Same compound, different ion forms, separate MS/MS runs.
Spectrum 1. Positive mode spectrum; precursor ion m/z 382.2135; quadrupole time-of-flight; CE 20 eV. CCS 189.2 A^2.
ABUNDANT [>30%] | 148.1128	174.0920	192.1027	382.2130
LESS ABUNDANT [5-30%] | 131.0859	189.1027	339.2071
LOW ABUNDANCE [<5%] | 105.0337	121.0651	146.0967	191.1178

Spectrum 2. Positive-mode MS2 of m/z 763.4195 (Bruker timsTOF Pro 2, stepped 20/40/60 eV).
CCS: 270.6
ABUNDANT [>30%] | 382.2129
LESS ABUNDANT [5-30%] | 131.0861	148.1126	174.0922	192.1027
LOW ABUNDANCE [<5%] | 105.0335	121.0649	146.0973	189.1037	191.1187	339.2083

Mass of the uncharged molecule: 381.2062 from 382.2135 as [M+H]+, 381.2061 from 763.4195 as [2M+H]+.
Molecular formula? C22H27N3O3. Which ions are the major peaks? from the [M+H]+ precursor, 192.1027 C11H14NO2+, 189.1027 C11H13N2O+, 174.0920 C11H12NO+, 148.1128 C10H14N+, 131.0859 C10H11+. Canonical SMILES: CCNC(=O)COc1cccc(CNC(=O)N2CCC(c3ccccc3)C2)c1. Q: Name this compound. N-({3-[(ethylcarbamoyl)methoxy]phenyl}methyl)-3-phenylpyrrolidine-1-carboxamide.
